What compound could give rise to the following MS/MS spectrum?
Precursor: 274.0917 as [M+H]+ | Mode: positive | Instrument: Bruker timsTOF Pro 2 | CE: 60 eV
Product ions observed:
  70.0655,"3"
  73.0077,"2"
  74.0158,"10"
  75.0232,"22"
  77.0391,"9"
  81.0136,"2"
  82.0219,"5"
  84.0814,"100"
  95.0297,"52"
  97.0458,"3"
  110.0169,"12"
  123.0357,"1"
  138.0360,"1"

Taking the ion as [M+H]+, the neutral mass is 274.0917 - 1.0073 = 273.0844 Da.
Taking C12H16FNO3S from the 26 candidates at 10 ppm (+3.4 ppm error, RDBE 5).
Assign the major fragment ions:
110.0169 C6H3FO+, loss of C6H14NO2S
95.0297 C6H4F+, loss of C6H13NO3S
84.0814 C5H10N+, loss of C7H7FO3S; tetrahydropyridinium (piperidine type)
82.0219 C5H3F+, loss of C7H14NO3S
77.0391 C6H5+, loss of C6H12FNO3S; phenyl
75.0232 C6H3+, loss of C6H14FNO3S
The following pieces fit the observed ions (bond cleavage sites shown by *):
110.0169 *Oc1ccc(F)cc1*
95.0297 *c1ccc(F)cc1*
84.0814 *N1CCCCC1
The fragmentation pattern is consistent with COc1ccc(F)cc1S(=O)(=O)N1CCCCC1, formula C12H16FNO3S.
